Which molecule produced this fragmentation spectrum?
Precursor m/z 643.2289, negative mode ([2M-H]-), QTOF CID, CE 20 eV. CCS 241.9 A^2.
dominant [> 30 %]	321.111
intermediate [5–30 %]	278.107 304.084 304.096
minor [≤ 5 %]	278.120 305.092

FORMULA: C16H14N6O2
SMILES: NC(=O)Nc1cccc(C(=O)Nc2cccc(-c3nnc[nH]3)c2)c1
